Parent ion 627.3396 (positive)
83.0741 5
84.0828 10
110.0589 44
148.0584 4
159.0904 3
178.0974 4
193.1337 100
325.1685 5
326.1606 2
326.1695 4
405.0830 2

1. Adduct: [2M+Na]+
2. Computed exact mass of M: 302.1743
3. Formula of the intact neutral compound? C16H22N4O2
4. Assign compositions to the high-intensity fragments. 193.1337 C11H17N2O+, 178.0974 C9H12N3O+, 110.0589 C6H8NO+, 84.0828 C5H10N+, 83.0741 C5H9N+
5. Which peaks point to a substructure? 84.0828 = tetrahydropyridinium (piperidine type)
6. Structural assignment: Cc1nc(CN2CCCCC2c2noc(C3CC3)n2)oc1C
7. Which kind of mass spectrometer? Bruker timsTOF Pro 2
8. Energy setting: 60 eV
9. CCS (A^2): 240.1
